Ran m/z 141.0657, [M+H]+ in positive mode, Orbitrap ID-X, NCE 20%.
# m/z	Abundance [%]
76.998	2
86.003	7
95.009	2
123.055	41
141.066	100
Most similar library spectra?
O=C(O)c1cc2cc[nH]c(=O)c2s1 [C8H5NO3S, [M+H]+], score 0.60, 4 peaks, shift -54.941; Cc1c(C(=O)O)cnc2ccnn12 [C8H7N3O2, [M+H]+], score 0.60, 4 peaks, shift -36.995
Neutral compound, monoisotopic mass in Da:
140.0586
Formula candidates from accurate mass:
C6H8N2O2 (-1.1 ppm)
Molecular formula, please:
C6H8N2O2
Which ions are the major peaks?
123.055 C6H7N2O+
Give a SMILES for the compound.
[nH]1nc(C(=O)O)cc1CC
